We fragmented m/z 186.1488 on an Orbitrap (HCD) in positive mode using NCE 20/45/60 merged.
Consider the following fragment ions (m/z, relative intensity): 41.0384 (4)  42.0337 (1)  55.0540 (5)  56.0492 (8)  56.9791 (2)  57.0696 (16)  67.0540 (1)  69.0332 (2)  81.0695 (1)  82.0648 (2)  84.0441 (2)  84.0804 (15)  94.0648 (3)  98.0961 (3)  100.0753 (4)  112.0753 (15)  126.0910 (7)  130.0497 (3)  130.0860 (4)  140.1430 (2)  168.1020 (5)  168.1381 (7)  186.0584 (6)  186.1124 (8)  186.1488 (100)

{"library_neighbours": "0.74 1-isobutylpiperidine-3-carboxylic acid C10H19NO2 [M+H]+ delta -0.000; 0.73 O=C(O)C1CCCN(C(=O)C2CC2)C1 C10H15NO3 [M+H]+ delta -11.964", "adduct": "[M+H]+", "candidate_formulas": "C10H19NO2 (-0.3 ppm)", "formula": "C10H19NO2", "diagnostic_ions": "84.0804 = tetrahydropyridinium (piperidine type), 57.0696 = butyl cation", "smiles": "CC(C)CN1CCC(C(=O)O)CC1"}
